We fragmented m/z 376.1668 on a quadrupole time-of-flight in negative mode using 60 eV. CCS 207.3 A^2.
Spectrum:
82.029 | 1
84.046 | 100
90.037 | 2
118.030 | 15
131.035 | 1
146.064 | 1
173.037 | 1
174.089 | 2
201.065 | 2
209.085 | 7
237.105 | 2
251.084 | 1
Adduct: [M-H]-
Formula: C22H23N3O3
Smiles: c1ccc(NC(=O)c2cccc(CN3CCCC3=O)c2)cc1C(=O)NC1CC1
